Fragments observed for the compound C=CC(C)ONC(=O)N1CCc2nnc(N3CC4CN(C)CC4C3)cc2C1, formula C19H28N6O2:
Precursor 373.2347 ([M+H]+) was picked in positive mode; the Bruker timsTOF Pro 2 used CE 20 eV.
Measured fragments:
above 30% of base peak: 302.1855	318.1806	373.2350
5-30%: 258.1721
below 5%: 304.1769
